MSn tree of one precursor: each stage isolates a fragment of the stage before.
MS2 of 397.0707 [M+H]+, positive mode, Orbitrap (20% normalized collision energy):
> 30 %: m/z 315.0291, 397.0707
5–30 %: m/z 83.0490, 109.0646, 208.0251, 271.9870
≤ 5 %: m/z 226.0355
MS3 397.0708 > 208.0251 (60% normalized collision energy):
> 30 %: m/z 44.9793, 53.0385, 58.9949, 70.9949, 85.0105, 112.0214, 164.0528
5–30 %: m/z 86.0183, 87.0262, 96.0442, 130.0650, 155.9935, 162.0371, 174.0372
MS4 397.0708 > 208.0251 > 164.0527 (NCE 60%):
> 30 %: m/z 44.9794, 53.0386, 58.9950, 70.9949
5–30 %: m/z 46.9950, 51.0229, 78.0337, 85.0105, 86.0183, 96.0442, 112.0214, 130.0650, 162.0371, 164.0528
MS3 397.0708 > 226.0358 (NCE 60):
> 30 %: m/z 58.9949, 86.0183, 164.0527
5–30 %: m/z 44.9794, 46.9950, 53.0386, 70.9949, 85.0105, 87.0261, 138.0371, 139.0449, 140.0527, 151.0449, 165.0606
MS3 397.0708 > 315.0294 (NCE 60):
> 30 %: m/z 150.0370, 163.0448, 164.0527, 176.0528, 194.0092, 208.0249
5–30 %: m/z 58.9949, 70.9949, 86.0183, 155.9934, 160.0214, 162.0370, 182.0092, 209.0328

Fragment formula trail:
C17H21N2O3S3+ -(C7H11NO3S)-> C10H10NS2+ -(CS)-> C9H10NS+
C17H21N2O3S3+ -(C7H9NO2S)-> C10H12NOS2+
C17H21N2O3S3+ -(C5H6O)-> C12H15N2O2S3+
Formula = C17H20N2O3S3
Smiles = Cc1nc(-c2cc(S(=O)(=O)NC(C)Cc3ccco3)c(C)s2)sc1C
